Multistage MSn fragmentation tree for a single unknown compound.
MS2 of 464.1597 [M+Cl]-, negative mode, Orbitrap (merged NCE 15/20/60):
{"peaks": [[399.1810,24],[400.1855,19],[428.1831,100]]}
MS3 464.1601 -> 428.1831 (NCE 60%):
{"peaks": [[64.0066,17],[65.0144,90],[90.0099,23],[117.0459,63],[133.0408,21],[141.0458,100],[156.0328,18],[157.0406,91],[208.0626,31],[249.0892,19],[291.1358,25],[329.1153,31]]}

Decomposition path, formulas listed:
C23H23ClN7O2- -(ClH)-> C23H22N7O2-
Based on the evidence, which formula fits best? C23H23N7O2
Structure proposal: CN1CCN(c2nc(Nc3ccc4c(c3)OCO4)c3cnn(-c4ccccc4)c3n2)CC1
